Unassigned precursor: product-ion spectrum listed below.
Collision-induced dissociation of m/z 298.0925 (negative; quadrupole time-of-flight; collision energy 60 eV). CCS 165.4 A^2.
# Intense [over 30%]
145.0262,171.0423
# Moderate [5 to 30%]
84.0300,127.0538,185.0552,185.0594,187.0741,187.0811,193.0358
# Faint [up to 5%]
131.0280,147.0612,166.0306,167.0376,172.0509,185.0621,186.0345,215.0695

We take [M-H]-, so the intact neutral weighs 298.0925 + 1.0073 = 299.0998 Da.
There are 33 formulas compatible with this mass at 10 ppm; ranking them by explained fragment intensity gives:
C8H19FN5O2PS +5.6 ppm, 98%
C12H12F3N5O +1.3 ppm, 97%
C9H13F4N5O2 -2.5 ppm, 97%
C9H19ClFN5OS +5.0 ppm, 96%
C14H13N5O3 -6.9 ppm, 96%
Coverage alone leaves C12H12F3N5O and C8H19FN5O2PS tied. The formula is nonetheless C12H12F3N5O (+1.3 ppm, RDBE 8).
Taking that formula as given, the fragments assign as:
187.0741 C10H10F3-, loss of C2HN5O
185.0594 C10H8F3-, loss of C2H3N5O
171.0423 C9H6F3-, loss of C3H5N5O
145.0262 C7H4F3-, loss of C5H7N5O
84.0300 CH2N5-, loss of C11H9F3O
Structure: c1cc(C(CC)C(=O)Nc2nnn[nH]2)cc(C(F)(F)F)c1 (C12H12F3N5O).
